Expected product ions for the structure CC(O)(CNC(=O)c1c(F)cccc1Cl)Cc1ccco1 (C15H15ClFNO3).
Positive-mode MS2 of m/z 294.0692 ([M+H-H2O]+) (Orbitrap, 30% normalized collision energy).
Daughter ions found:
81.0332/13 C5H5O+; 91.0539/4 C7H7+; 93.0696/24 C7H9+; 121.0646/100 C8H9O+; 156.9850/33 C7H3ClFO+
